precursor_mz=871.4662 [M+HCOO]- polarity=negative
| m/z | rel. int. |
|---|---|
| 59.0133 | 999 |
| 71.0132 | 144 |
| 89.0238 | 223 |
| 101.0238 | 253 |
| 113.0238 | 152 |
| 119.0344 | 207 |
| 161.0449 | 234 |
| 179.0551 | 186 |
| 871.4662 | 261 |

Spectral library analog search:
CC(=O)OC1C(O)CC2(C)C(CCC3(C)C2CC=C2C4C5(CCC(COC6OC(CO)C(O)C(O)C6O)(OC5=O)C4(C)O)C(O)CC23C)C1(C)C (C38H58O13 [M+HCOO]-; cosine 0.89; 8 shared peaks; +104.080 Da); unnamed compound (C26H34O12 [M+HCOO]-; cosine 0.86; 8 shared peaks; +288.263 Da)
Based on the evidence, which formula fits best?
C43H70O15
Assign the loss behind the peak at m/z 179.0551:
C38H60O11
Enter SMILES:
C1(O)C(CO)OC(OC2CC3C4(C)CC(O)C(C5(C)CCC(C(C)(C)O)O5)C4(C)CCC34CC43CCC(OC4OCC(O)C(O)C4OC(C)=O)C(C)(C)C23)C(O)C1O
Structure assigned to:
Astragaloside II
Most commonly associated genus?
Astragalus
MS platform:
Orbitrap ID-X
Energy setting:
stepped or merged NCE 20/30/60
